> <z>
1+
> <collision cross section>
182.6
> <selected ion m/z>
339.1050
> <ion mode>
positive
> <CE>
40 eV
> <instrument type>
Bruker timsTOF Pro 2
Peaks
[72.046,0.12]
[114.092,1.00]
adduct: [M+H]+
formula: C15H19ClN4OS
smiles: CN(C)C(=O)CCCSc1nnc(-c2cccc(Cl)c2)n1C
